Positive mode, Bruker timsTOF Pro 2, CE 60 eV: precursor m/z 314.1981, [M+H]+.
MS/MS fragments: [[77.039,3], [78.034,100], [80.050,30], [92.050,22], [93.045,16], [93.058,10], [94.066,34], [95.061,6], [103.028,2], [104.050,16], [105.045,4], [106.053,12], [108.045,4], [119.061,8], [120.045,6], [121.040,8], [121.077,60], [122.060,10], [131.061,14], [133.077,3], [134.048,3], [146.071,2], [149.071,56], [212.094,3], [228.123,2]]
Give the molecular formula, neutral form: C17H23N5O
Which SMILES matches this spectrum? Cc1c(NC(=O)c2cccnc2N(C)C)cnn1C1CCCC1
